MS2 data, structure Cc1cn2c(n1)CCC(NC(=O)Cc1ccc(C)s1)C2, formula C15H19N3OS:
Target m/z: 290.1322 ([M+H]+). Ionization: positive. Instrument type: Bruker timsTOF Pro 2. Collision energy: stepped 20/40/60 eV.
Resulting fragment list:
77.0389 3
95.0608 13 C5H7N2+
96.0682 10 C5H8N2+
109.0764 12 C6H9N2+
111.0267 24 C6H7S+
120.0686 8 C7H8N2+
133.0764 9 C8H9N2+
135.0922 39 C8H11N2+
152.1185 6 C8H14N3+
153.1024 5
178.0978 15 C9H12N3O+
290.1327 100 C15H20N3OS+
Collision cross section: 169.3
